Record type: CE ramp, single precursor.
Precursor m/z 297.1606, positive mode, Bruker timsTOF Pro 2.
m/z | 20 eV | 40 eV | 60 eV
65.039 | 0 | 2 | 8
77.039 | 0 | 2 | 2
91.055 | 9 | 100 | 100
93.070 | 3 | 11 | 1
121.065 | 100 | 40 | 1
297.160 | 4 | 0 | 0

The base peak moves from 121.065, C8H9O+, at the lowest energy to 91.055, C7H7+, at the highest.
ADDUCT	[M+H]+
FORMULA	C18H20N2O2
SMILES	COc1ccccc1CN(CCO)Cc1ccc(C#N)cc1
